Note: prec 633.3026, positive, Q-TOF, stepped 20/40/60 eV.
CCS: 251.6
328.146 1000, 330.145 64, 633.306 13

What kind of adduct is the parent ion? [2M+Na]+. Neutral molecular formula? C16H23N3OS. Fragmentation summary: 328.146 C16H23N3NaOS+. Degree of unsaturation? 7.
